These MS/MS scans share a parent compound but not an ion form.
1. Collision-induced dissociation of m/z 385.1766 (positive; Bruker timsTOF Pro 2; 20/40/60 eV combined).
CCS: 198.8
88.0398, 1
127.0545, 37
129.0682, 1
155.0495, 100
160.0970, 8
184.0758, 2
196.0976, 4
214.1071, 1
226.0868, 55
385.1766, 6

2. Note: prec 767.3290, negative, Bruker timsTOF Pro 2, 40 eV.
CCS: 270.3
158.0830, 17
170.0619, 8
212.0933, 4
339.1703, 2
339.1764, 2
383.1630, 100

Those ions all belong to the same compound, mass 384.1693 from 385.1766 as [M+H]+, 384.1681 from 767.3290 as [2M-H]-.
Question: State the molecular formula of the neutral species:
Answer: C21H24N2O5
Question: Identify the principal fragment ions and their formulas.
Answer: from the [2M-H]- precursor, 383.1630 C21H23N2O5-, 212.0933 C10H14NO4-, 170.0619 C11H8NO-, 158.0830 C7H12NO3-
Question: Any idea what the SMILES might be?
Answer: O=C(O)CN(C(=O)CCNC(=O)c1ccc2ccccc2c1)C1CCOCC1
